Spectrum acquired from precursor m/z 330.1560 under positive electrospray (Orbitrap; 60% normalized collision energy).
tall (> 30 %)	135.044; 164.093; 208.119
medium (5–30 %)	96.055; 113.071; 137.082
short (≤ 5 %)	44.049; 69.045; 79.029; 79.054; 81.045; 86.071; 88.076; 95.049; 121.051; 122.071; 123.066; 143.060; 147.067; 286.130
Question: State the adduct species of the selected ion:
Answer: [M+H]+
Question: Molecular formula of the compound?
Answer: C16H19N5O3
Question: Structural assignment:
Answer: Nc1nc(N2CCOCC2)nc(N)c1Cc1ccc2c(c1)OCO2
